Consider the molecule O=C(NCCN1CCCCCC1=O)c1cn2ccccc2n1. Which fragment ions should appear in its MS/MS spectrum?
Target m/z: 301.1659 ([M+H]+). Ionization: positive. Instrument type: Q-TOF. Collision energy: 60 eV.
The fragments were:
69.070 13
90.035 25
98.061 18
112.113 17
117.046 49
140.108 100
144.056 41
145.040 45
CCS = 169.9
